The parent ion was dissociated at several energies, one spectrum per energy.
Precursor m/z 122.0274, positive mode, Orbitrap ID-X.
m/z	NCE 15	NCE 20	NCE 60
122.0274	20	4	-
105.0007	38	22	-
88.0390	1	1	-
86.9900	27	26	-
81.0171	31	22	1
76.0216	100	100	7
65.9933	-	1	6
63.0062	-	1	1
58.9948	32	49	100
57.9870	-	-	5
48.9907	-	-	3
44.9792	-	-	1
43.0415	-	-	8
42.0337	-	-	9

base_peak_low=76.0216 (C2H6NS+); base_peak_high=58.9948 (C2H3S+)
Question: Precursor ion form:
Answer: [M+H]+
Question: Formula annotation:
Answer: C3H7NO2S
Question: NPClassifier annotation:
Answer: Amino acids and Peptides; Small peptides; Aminoacids
Question: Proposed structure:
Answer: NC(CS)C(=O)O
Question: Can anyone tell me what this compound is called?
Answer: L-cysteine
